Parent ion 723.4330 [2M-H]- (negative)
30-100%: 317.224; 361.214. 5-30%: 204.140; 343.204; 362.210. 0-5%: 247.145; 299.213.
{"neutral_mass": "362.2206", "formula": "C20H30N2O4", "smiles": "C(c1ccc(C(=O)NC(C)(C)CCC(=O)O)cc1)N1CC(C)OC(C)C1", "instrument": "Bruker timsTOF Pro 2", "collision_energy": "60 eV", "ccs": "273.0"}
